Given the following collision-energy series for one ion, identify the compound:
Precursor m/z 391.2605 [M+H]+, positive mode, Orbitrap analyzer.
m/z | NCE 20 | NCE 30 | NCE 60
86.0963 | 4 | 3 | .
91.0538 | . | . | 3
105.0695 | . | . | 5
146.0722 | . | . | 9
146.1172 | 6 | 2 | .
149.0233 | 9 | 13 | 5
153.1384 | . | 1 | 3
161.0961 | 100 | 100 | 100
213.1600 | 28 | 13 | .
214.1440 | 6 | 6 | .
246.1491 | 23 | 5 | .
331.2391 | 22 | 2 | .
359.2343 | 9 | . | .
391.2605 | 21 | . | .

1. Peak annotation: 331.2391 C20H31N2O2+, 246.1491 C15H20NO2+, 213.1600 C11H21N2O2+, 161.0961 C11H13O+
2. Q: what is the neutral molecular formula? C22H34N2O4
3. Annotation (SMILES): COC(=O)C(CC(C)C)NC(=O)CCCNC(=O)c1ccc(C(C)(C)C)cc1
